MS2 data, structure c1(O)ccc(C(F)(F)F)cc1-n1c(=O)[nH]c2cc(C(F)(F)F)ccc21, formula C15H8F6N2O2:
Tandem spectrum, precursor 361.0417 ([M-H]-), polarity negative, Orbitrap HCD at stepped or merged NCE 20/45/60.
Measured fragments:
1) (41.9981, 156)
2) (245.0324, 48)
3) (273.0272, 66)
4) (278.0224, 84)
5) (293.0334, 41)
6) (297.0443, 50)
7) (298.0284, 126)
8) (301.0217, 43)
9) (318.0343, 174)
10) (321.0280, 46)
11) (341.0338, 315)
12) (361.0397, 1000)
